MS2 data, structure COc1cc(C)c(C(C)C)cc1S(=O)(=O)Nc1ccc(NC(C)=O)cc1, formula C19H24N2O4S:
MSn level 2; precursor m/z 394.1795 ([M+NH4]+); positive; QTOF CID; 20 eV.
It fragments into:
strong (>30%): 150.0793 [C8H10N2O+]
medium (5-30%): 377.1533 [C19H25N2O4S+] 227.0750 [C11H15O3S+] 149.0715 [C8H9N2O+] 108.0677
weak (<5%): 165.0662 133.0762 [C8H9N2+] 335.1450 [C17H23N2O3S+] 213.0332
CCS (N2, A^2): 200.0
